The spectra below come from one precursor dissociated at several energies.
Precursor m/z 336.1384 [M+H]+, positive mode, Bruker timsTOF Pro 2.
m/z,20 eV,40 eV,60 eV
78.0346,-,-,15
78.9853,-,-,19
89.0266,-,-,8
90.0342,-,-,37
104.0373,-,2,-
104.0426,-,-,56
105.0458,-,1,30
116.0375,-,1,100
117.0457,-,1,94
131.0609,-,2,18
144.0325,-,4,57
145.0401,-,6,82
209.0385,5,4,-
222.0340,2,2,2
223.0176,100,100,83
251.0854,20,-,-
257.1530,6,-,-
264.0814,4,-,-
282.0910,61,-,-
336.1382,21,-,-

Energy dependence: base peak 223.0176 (C9H7N2O3S+) at low CE -> 116.0375 (C7H4N2+) at high CE.
Question: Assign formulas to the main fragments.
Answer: 282.0910 C12H16N3O3S+; 223.0176 C9H7N2O3S+; 145.0401 C8H5N2O+; 144.0325 C8H4N2O+; 117.0457 C7H5N2+; 116.0375 C7H4N2+; 90.0342 C6H4N+; 78.9853 CH3O2S+
Question: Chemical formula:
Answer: C16H21N3O3S
Question: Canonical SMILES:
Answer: C(=O)(c1nc(S(C)(=O)=O)n2ccccc12)N(CCC)CC1CC1
